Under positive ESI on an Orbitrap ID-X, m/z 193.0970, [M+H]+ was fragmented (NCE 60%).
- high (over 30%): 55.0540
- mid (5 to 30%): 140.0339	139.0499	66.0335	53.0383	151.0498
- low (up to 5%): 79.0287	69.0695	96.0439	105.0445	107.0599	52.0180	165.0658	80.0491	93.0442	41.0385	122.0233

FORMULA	C10H12N2O2
SMILES	O=C(O)c1ccnc(NC2CCC2)c1
